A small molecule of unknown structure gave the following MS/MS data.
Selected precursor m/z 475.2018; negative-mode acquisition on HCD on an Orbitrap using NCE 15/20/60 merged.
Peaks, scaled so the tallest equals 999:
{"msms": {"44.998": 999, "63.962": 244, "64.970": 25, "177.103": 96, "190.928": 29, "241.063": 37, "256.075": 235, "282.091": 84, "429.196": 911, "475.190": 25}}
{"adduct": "[M+HCOO]-", "formula": "C22H30N4O3S", "smiles": "CCN1CCCn2cc(S(=O)(=O)NC3CCN(Cc4ccccc4)CC3)cc2C1=O", "name": "N-(1-BENZYLPIPERIDIN-4-YL)-2-ETHYL-1-OXO-1H,2H,3H,4H,5H-PYRROLO[1,2-A][1,4]DIAZEPINE-8-SULFONAMIDE"}
